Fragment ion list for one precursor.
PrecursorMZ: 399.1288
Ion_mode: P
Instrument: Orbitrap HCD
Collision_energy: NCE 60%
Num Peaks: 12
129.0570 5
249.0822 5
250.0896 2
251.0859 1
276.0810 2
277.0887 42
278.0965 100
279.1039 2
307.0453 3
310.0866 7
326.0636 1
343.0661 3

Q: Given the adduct [M+H]+, what is the neutral mass? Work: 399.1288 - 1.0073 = 398.1215 Da.
5 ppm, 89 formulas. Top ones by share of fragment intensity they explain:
C20H19FN4O2S +0.6 ppm, 99%
C12H15FN10O5 +1.1 ppm, 98%
C13H19FN10S2 -1.1 ppm, 98%
C12H23FN6O4S2 +2.3 ppm, 100%
The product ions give C20H19FN4O2S and C12H23FN6O4S2 the same support; formula: C20H19FN4O2S (+0.6 ppm, RDBE 13).
Interpretation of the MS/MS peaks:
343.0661 C16H12FN4O2S+, loss of butene (C4H8)
307.0453 C16H8FN4S+, loss of C4H12O2
277.0887 C16H10FN4+, loss of C4H10O2S
Here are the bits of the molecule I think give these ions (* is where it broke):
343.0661 *S(=O)(=O)c1ccc2nccc(Nc3n[nH]c4ccc(F)cc34)c2c1
277.0887 *c1ccc2nccc(Nc3n[nH]c4ccc(F)cc34)c2c1
We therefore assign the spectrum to CC(C)(C)S(=O)(=O)c1ccc2nccc(Nc3n[nH]c4ccc(F)cc34)c2c1, a compound of formula C20H19FN4O2S.
Q: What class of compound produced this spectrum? Quinolines and derivatives / Aminoquinolines and derivatives
